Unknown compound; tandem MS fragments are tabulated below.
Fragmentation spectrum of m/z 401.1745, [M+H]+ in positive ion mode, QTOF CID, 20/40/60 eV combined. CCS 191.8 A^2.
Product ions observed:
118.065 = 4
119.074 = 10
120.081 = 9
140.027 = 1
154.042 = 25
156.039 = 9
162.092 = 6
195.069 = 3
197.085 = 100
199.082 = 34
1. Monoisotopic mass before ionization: 400.1666
2. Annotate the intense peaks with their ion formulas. 197.085 C10H14ClN2+, 154.042 C8H9ClN+, 119.074 C8H9N+
3. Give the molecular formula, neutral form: C21H25ClN4O2
4. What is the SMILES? CC(=O)Nc1cccc(C(C)NC(=O)N2CCN(c3cccc(Cl)c3)CC2)c1
